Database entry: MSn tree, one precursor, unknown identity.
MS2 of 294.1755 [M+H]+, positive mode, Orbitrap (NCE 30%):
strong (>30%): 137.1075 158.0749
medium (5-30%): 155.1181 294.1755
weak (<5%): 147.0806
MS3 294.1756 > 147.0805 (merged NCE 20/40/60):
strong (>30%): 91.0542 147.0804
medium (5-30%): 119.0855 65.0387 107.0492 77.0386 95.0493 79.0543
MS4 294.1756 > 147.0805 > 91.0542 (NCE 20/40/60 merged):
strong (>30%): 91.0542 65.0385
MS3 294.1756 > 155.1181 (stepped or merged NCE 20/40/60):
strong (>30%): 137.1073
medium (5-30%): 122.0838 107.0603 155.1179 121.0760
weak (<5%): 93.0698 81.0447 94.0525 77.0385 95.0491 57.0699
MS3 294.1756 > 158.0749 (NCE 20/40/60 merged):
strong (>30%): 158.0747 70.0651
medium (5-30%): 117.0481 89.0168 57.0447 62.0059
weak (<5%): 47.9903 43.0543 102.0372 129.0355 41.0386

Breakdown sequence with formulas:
C14H24N5S+ -(C8H12N2)-> C6H12N3S+
Formula: C14H23N5S
Smiles: CCCc1nsc(N(C)Cc2cc(C(C)(C)C)n[nH]2)n1
